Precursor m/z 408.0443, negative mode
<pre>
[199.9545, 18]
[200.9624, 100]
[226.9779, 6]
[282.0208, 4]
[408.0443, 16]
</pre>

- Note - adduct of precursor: [M-H]-
- Empirical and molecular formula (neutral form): C19H18Cl3N3O
- State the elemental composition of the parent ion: C19H17Cl3N3O-
- Deduced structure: O=c1[nH]c2cc(Cl)c(Cl)cc2n1C1CCN(Cc2ccc(Cl)cc2)CC1
- Which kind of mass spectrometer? Orbitrap ID-X
- Energy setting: NCE 45%
